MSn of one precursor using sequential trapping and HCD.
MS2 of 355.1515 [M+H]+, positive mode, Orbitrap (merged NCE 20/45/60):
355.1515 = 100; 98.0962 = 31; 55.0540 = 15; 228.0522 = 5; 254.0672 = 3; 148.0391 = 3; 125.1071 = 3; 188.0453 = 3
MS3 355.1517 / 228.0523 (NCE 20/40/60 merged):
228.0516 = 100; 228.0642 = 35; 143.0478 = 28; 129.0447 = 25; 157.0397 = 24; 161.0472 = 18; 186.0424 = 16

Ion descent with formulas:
C17H19N6O3+, minus C7H13NO gives C10H6N5O2+
FORMULA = C17H18N6O3
SMILES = CC1CCCN(c2nc3nonc3nc2Nc2ccc3c(c2)OCO3)C1
